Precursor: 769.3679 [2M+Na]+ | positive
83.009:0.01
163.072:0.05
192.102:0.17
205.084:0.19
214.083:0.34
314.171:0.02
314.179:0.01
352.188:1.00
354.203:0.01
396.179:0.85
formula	C21H27NO5
fragments	396.179 C21H27NNaO5+, 352.188 C20H27NNaO3+, 214.083 C11H13NNaO2+, 205.084 C10H14NaO3+, 192.102 C11H14NO2+
groups	carboxylic acid; amide; methoxy; benzene ring
smiles	COc1cc2c(cc1OC)C(CC(=O)O)N(C(=O)CC1C=CCCC1)CC2
instrument	Bruker timsTOF Pro 2
collision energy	60 eV
ccs	267.6
